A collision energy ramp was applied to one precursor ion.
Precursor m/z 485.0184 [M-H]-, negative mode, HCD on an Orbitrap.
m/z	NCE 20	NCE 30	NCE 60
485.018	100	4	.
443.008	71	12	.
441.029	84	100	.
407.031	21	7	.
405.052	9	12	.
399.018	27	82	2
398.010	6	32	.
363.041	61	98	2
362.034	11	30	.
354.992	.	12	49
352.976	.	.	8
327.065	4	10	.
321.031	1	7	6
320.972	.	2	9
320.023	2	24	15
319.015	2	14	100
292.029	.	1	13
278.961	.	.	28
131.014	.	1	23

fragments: 443.008 C22H13Cl2O6-, 441.029 C23H15Cl2O5-, 407.031 C22H12ClO6-, 405.052 C23H14ClO5-, 399.018 C21H13Cl2O4-, 398.010 C21H12Cl2O4-, 363.041 C21H12ClO4-, 362.034 C21H11ClO4-
formula: C24H16Cl2O7
smiles: CC(=O)Oc1cc2c(cc1Cl)C(c1ccccc1C(=O)O)c1cc(Cl)c(OC(C)=O)cc1O2
